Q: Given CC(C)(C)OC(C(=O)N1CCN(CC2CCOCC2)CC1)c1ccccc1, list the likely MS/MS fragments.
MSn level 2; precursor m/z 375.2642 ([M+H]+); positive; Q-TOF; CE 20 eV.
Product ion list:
107.050 2 C7H7O+
182.142 3 C10H18N2O+
183.149 3 C10H19N2O+
273.197 10 C17H25N2O+
301.191 32 C18H25N2O2+
319.202 100 C18H27N2O3+
375.265 5 C22H35N2O3+
